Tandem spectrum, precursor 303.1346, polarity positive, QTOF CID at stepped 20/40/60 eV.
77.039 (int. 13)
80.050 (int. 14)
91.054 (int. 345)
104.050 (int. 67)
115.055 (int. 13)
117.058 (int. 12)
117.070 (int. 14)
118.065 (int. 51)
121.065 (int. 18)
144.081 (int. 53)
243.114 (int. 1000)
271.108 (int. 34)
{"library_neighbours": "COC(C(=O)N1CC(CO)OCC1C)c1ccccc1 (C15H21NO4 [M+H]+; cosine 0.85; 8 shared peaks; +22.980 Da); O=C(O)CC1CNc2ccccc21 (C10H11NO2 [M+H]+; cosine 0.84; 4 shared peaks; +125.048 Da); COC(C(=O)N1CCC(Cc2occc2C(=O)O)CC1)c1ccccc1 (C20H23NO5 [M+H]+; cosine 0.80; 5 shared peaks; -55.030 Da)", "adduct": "[M+H]+", "neutral_mass": "302.1267", "formula": "C16H18N2O4", "fragments": "243.114 C14H15N2O2+, 144.081 C10H10N+, 118.065 C8H8N+, 104.050 C7H6N+, 91.054 C7H7+", "smiles": "COC(C(=O)N1CC(c2cc(CO)on2)C1)c1ccccc1", "name": "1-{3-[5-(hydroxymethyl)-1,2-oxazol-3-yl]azetidin-1-yl}-2-methoxy-2-phenylethan-1-one"}
